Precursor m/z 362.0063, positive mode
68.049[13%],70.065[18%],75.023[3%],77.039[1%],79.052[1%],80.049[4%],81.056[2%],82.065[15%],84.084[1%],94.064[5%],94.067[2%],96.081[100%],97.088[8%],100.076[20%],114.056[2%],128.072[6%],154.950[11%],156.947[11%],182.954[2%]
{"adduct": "[M+H]+", "formula": "C13H16BrNO4S", "precursor_ion": "C13H17BrNO4S+", "fragments": "100.076 C5H10NO+; 96.081 C6H10N+; 70.065 C4H8N+", "groups": "carboxylic acid, sulfone, tertiary amine, benzene ring, pyrrolidine, aryl bromide", "smiles": "O=C(O)C1CCCN1CCS(=O)(=O)c1ccc(Br)cc1", "name": "(2R)-1-[2-(4-bromobenzenesulfonyl)ethyl]pyrrolidine-2-carboxylic acid", "instrument": "Bruker timsTOF Pro 2", "collision_energy": "60 eV", "ccs": "172.5"}
